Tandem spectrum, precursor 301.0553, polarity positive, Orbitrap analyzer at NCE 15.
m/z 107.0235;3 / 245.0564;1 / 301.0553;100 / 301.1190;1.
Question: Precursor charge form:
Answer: [M+H]+
Question: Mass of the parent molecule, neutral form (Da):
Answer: 300.0481
Question: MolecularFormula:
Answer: C14H9FN4OS
Question: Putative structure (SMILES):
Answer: c1cc(F)ccc1Cc1nnc2sc(-c3ccco3)nn12
